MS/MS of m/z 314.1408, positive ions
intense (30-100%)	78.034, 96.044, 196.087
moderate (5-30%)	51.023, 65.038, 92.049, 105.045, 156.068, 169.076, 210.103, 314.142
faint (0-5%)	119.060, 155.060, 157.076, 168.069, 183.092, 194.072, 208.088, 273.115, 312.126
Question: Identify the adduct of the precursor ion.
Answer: [M+H]+
Question: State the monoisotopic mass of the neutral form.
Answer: 313.1327
Question: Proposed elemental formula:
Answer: C19H15N5
Question: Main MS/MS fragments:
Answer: 196.087 C12H10N3+, 194.072 C12H8N3+, 168.069 C11H8N2+, 119.060 C7H7N2+, 78.034 C5H4N+
Question: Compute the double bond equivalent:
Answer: 15
Question: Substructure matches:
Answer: pyridine; pyrimidine
Question: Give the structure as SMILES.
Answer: c1ccc(-c2nc3c(c(-n4ccc5cnccc54)n2)CCC3)nc1
Question: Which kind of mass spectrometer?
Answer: Orbitrap ID-X
Question: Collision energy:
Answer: 75% (normalized)
